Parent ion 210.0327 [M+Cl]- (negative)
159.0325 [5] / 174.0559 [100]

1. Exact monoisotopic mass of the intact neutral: 175.0633
2. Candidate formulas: C10H9NO2 (-0.2 ppm), C5H10ClN5 (+4.7 ppm)
3. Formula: C10H9NO2
4. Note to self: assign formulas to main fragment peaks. 174.0559 C10H8NO2-; 159.0325 C9H5NO2-
5. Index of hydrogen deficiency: 7
6. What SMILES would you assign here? COc1c[nH]c(=O)c2ccccc12
7. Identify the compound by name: 4-methoxy-2h-isoquinolin-1-one
8. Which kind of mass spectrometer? Orbitrap ID-X
9. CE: NCE 15%
